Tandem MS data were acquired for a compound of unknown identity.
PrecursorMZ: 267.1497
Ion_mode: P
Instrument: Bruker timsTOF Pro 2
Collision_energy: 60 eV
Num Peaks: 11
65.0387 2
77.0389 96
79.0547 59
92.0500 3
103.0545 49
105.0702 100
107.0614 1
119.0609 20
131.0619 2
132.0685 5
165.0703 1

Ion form [M+H]+; neutral M computed as 267.1497 - 1.0073 = 266.1424.
Mass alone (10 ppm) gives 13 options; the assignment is C17H18N2O, error +1.9 ppm, RDBE 10.
The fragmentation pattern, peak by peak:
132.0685 C8H8N2+, loss of C9H11O
119.0609 C7H7N2+, loss of C10H12O
105.0702 C8H9+, loss of C9H10N2O
103.0545 C8H7+, loss of C9H12N2O
79.0547 C6H7+, loss of C11H12N2O
77.0389 C6H5+, loss of C11H14N2O; phenyl
Fragment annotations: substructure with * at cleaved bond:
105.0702 *Cc1cccc(C)c1
103.0545 *Cc1cccc(C)c1
These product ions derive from C1CC(=O)Nc2ccccc2N1Cc1cccc(C)c1, molecular formula C17H18N2O.
